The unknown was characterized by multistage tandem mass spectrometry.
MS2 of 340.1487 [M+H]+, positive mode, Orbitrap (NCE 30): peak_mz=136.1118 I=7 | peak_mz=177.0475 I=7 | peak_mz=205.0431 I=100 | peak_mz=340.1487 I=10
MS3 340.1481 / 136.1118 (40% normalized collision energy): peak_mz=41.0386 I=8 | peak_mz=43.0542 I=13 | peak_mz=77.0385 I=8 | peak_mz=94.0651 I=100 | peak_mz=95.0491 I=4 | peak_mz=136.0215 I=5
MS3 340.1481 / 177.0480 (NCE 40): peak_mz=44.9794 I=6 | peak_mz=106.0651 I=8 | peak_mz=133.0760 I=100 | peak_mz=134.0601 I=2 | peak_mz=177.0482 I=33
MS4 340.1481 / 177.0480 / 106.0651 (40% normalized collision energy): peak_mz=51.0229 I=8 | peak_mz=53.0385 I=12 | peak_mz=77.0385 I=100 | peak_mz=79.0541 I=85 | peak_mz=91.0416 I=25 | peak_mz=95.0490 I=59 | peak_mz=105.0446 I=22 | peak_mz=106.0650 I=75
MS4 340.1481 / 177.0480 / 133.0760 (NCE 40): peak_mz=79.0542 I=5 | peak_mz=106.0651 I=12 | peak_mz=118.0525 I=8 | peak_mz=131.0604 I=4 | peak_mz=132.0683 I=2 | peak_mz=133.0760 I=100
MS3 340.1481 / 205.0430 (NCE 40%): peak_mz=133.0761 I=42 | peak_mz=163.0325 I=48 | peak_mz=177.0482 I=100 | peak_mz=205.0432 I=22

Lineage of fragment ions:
C19H22N3OS+, minus C10H8N2OS gives C9H14N+
C19H22N3OS+, minus C10H13NO gives C9H9N2S+, minus C2HNS gives C7H8N+
C19H22N3OS+, minus C10H13NO gives C9H9N2S+, minus CS gives C8H9N2+
C19H22N3OS+, minus C9H13N gives C10H9N2OS+
State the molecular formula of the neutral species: C19H21N3OS
Structure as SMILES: CC(C)N(C(=O)CSc1nc2c(C)cccc2[nH]1)c1ccccc1
